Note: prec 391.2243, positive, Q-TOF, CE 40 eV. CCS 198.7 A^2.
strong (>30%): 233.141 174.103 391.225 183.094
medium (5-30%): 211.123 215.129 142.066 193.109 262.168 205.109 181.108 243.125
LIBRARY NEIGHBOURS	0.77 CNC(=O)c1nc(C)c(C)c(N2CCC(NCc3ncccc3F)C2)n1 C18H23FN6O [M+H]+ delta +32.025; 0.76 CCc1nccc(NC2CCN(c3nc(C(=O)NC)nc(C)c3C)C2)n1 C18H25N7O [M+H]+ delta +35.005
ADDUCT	[M+H]+
NEUTRAL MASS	390.2168
FORMULA	C22H26N6O
RDBE	13
GROUPS	amide; secondary amine; benzene ring; pyridine; pyrrolidine; pyrimidine
SMILES	CNC(=O)c1nc(C)c(C)c(N2CCC(NCc3nccc4ccccc34)C2)n1
